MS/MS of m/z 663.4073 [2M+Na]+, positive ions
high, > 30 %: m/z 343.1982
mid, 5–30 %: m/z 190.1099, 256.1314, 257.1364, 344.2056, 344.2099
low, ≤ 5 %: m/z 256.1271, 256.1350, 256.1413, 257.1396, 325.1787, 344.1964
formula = C18H28N2O3
precursor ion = C36H56N4NaO6+
fragments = 256.1350 C16H18NO2+; 256.1314 C14H19NNaO2+
smiles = N(C)(C)C(=O)CC1(O)CCCN(CCc2ccc(OC)cc2)C1
instrument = Bruker timsTOF Pro 2
collision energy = 60 eV
ccs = 244.6
